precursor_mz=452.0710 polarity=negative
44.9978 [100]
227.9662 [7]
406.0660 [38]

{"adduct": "[M+HCOO]-", "formula": "C19H22BrNO4", "fragments": "406.0660 C19H21BrNO4-, 227.9662 C8H7BrNO2-", "neutral_losses": "CH2O2 (formic acid from the adduct) to 406.0660", "smiles": "COc1ccc(Br)c(C(=O)NCC(OCCO)c2ccc(C)cc2)c1", "instrument": "Orbitrap ID-X", "collision_energy": "15% (normalized)"}
